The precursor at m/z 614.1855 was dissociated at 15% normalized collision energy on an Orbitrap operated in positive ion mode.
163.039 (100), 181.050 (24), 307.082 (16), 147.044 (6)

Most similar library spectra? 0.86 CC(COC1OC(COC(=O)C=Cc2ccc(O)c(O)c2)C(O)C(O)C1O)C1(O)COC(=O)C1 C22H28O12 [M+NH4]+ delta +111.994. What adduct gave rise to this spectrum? [M+NH4]+. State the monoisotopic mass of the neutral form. 596.1530. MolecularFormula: C30H28O13. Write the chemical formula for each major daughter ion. 307.082 C15H15O7+, 181.050 C9H9O4+, 163.039 C9H7O3+, 147.044 C9H7O2+. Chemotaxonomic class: Lipids and lipid-like molecules > Saccharolipids. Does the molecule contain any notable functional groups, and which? ester; ketone; phenol; alcohol; benzene ring. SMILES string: O=C1C=CC(O)(C=CC(=O)OCC2OC(Oc3ccc(O)cc3)C(O)C(OC(=O)C=CC3(O)C=CC(=O)C=C3)C2O)C=C1.
